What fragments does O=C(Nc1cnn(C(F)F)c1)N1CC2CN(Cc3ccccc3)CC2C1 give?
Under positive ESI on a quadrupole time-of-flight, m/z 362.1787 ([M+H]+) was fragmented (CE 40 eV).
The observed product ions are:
(91.0549,100)
(203.1546,9) C13H19N2+
(229.1341,5) C14H17N2O+
(134.0971,2)
(139.0874,2) C7H11N2O+
